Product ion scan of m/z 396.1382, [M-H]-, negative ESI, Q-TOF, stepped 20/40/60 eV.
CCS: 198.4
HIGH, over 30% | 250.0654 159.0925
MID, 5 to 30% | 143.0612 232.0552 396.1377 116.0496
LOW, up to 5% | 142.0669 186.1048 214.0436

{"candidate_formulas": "C19H25FNO5P (+0.1 ppm), C16H24ClN7OS (+0.8 ppm), C21H23N3O3S (-1.4 ppm); 123 CHNOPSFCl formulas within 10 ppm", "formula": "C21H23N3O3S", "precursor_ion": "C21H22N3O3S-", "groups": "sulfonamide; benzene ring; pyrazole", "smiles": "CC(NS(=O)(=O)CCc1ccc2c(c1)CCO2)c1cccc(-n2cccn2)c1", "name": "2-(2,3-dihydro-1-benzofuran-5-yl)-N-{1-[3-(1H-pyrazol-1-yl)phenyl]ethyl}ethane-1-sulfonamide"}
